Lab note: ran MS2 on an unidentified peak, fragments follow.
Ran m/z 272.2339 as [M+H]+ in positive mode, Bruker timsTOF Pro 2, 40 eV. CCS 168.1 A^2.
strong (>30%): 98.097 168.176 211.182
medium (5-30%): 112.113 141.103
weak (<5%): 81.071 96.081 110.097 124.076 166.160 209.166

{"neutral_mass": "271.2260", "precursor_ion": "C14H30N3O2+", "fragments": "211.182 C12H23N2O+; 168.176 C11H22N+; 141.103 C7H13N2O+; 112.113 C7H14N+; 98.097 C6H12N+", "formula": "C14H29N3O2", "rdbe": "2", "groups": "alcohol, tertiary amine, urea, piperidine", "smiles": "CC(C)CCN1CCC(CNC(=O)NCCO)CC1", "name": "3-(2-hydroxyethyl)-1-{[1-(3-methylbutyl)piperidin-4-yl]methyl}urea"}
